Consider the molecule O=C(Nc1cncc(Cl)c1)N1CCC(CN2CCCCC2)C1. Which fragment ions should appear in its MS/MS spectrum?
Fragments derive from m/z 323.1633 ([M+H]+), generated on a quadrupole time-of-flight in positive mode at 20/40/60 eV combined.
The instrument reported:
>30%: 155.0017, 169.1708, 323.1641, 98.0972
5-30%: 84.0814, 119.0249, 195.1502
<5%: 86.0969
Collision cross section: 175.9
